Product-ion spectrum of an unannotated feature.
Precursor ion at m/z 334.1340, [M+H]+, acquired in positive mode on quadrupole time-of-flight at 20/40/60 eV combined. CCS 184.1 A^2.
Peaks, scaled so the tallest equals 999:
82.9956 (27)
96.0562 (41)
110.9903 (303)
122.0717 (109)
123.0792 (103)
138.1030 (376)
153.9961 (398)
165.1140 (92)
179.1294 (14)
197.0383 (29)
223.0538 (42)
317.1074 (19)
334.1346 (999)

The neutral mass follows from [M+H]+ as 334.1340 - 1.0073 = 333.1267 Da.
Within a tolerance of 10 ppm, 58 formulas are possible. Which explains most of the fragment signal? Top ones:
C15H19N5O2S +2.3 ppm, 100%
C10H20ClN9S +4.9 ppm, 100%
C12H17F2N5O4 +5.6 ppm, 100%
Fragment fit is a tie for C15H19N5O2S and C10H20ClN9S. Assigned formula C15H19N5O2S (+2.3 ppm, RDBE 9).
Fragment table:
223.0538 C10H11N2O2S+, loss of C5H9N3
165.1140 C8H13N4+, loss of C7H7NO2S
153.9961 C6H4NO2S+, loss of C9H16N4
138.1030 C7H12N3+, loss of C8H8N2O2S
122.0717 C6H8N3+, loss of C9H12N2O2S
110.9903 C5H3OS+, loss of C10H17N5O
96.0562 C4H6N3+, loss of C11H14N2O2S
Fragment-to-structure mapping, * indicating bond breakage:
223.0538 *CCN(C(=O)c1ccc(C(N)=O)s1)C(*)C
153.9961 *C(=O)c1ccc(C(N)=O)s1
122.0717 *Cn1c(*)nnc1C(C)C
Pretty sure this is C(N)(=O)c1ccc(C(=O)N2CCn3c(C(C)C)nnc3C2C)s1 - formula checks out as C15H19N5O2S.
